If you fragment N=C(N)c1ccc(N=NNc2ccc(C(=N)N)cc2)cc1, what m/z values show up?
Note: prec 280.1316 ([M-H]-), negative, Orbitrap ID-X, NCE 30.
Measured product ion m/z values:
>30%:
252.1247
5-30%:
133.0639 210.1027 235.0981 280.1311
<5%:
117.0454 119.0607 134.0717 236.0687
